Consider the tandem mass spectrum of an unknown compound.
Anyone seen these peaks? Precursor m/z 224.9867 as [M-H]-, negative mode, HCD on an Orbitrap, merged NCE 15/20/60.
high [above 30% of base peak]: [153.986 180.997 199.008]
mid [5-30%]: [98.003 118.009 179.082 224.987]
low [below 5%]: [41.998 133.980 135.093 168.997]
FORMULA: C9H4ClFN2O2
SMILES: O=C(O)c1ncc2cc(Cl)c(F)cc2n1
